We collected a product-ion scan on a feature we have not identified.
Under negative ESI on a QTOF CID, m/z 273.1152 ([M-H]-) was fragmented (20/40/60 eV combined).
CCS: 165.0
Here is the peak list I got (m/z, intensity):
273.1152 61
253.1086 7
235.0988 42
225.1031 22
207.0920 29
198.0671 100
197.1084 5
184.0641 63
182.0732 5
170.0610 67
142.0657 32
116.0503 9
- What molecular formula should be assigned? C14H15FN4O
- Write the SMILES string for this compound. Cc1n[nH]nc1C(=O)N(Cc1ccccc1F)C1CC1
